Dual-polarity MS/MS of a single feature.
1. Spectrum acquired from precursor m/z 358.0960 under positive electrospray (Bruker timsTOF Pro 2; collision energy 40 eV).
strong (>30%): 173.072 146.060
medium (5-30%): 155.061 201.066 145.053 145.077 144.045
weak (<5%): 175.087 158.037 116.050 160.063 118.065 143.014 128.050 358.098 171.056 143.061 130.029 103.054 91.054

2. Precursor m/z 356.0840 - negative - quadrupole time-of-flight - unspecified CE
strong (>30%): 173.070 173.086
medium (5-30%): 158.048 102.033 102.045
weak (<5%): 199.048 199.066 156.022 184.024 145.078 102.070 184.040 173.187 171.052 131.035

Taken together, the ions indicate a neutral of 357.0887 from 358.0960 as [M+H]+; 357.0913 from 356.0840 as [M-H]-.
Proposed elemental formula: C18H16ClN3O3
For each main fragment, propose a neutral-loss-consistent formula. from the [M-H]- precursor, 173.070 C10H9N2O-; 102.033 C7H4N-
Enter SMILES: COc1cc(NC(=O)Cc2nn(C)c(=O)c3ccccc23)ccc1Cl
